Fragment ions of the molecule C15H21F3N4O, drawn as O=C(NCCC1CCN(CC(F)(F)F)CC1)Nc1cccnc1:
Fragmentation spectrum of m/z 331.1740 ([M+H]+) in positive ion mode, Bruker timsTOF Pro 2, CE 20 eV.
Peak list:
+++ [above 30% of base peak]: 121.040 194.116 211.142
++ [5-30%]: 331.174
CCS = 171.4
